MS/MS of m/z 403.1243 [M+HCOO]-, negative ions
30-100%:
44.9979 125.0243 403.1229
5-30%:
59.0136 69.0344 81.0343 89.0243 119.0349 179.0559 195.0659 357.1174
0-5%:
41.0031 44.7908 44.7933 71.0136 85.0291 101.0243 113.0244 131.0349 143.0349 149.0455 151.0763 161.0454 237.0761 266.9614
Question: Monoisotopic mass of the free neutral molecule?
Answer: 358.1264
Question: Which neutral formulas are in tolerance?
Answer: C17H21ClF2N2O2 (+0.4 ppm), C16H22O9 (-0.8 ppm), C11H16F2N10S (+3.6 ppm); 47 CHNOPSFCl formulas within 5 ppm
Question: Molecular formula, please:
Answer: C16H22O9
Question: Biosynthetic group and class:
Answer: Terpenoids; Monoterpenoids; Secoiridoid monoterpenoids
Question: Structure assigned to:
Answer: Sweroside
Question: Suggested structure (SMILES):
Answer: C=CC1C(OC2OC(CO)C(O)C(O)C2O)OC=C2C(=O)OCCC21
Question: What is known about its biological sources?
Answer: Swertia japonica, Lonicera japonica, among others
Question: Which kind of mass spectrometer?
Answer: Orbitrap ID-X, MSn scans merged into one pseudo-MS2
Question: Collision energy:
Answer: stepped or merged NCE 15/20/40/60
